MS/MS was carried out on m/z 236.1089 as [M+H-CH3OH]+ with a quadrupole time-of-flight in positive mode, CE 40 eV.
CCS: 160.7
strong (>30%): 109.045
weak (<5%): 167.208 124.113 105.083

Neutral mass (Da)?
267.1271
Formulas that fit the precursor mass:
C11H19F2NO4 (-1.4 ppm), C14H18FNO3 (+2.9 ppm), C12H20F3NS (+3.7 ppm), C9H19ClFN5O (+6.1 ppm), C11H22FNO3S (-9.7 ppm); 16 CHNOPSFCl formulas within 10 ppm
Formula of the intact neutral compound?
C14H18FNO3
Label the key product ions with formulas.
109.045 C7H6F+
Putative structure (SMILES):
COC(=O)C(C)(C)CNC(=O)Cc1cccc(F)c1
